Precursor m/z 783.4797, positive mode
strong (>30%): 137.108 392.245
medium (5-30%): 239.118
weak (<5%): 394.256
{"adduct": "[2M+H]+", "neutral_mass": "391.2372", "formula": "C23H29N5O", "fragments": "392.245 C23H30N5O+; 239.118 C15H15N2O+; 137.108 C8H13N2+", "rdbe": "12", "smiles": "Cc1nn(C)c(C)c1CCNC(=O)c1nn(-c2ccccc2)c2c1CCCCC2", "instrument": "Bruker timsTOF Pro 2", "collision_energy": "stepped 20/40/60 eV", "ccs": "284.2"}
